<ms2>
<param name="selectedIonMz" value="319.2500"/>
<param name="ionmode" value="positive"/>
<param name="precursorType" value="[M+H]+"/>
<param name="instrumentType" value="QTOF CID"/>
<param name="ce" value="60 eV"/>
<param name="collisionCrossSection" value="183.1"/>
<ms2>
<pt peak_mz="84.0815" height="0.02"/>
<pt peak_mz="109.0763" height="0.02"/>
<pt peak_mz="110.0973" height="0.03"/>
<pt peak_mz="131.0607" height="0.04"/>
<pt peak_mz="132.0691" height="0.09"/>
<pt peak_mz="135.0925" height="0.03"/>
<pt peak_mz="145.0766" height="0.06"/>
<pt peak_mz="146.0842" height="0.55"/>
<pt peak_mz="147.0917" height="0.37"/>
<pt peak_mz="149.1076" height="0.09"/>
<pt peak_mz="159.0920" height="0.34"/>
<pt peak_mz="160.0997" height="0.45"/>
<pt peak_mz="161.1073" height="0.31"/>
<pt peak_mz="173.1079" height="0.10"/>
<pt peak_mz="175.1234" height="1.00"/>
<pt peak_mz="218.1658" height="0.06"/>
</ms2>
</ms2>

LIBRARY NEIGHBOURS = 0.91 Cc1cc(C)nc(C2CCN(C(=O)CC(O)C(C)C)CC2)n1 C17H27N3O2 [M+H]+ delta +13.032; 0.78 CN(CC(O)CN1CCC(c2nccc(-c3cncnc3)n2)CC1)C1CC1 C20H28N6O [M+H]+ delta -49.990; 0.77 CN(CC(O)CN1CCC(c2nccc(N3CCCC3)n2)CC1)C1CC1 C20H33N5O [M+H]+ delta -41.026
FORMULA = C18H30N4O
RDBE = 6
SMILES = Cc1cc(C)nc(C2CCN(C(C)C(=O)NCC(C)C)CC2)n1
